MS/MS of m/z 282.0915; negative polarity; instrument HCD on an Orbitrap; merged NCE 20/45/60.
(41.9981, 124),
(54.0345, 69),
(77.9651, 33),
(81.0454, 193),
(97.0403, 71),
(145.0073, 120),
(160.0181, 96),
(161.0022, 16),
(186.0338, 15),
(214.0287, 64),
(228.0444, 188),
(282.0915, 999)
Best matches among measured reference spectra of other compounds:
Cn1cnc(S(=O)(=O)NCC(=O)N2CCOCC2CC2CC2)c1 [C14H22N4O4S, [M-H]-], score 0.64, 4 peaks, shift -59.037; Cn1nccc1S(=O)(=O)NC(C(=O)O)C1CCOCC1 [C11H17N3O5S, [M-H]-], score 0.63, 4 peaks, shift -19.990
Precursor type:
[M-H]-
Formula:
C12H17N3O3S
Predicted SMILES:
CC1CC=CCC1C(=O)NS(=O)(=O)c1ccnn1C
